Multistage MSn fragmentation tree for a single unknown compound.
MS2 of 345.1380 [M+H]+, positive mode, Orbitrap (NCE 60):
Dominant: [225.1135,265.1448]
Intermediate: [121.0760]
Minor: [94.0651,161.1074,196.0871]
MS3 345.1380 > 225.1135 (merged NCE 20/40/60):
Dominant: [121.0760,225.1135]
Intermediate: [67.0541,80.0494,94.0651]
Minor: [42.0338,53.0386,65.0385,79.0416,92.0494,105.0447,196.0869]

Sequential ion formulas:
C17H21N4O2S+ -(C4H8O2S)-> C13H13N4+
From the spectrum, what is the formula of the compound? C17H20N4O2S
In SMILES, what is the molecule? CS(=O)(=O)C1CCN(c2nc(-c3cccnc3)nc3c2CCC3)C1
